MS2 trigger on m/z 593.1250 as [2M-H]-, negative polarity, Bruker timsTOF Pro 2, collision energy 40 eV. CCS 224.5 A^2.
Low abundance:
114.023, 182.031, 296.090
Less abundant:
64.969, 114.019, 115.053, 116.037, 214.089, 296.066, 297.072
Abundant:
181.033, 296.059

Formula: C13H15NO5S
Fragments: 296.059 C13H14NO5S-; 181.033 C9H9O2S-; 116.037 C4H6NO3-; 114.019 C4H4NO3-; 64.969 HO2S-
Smiles: O=C(O)C1(O)CN(S(=O)(=O)C2Cc3ccccc3C2)C1
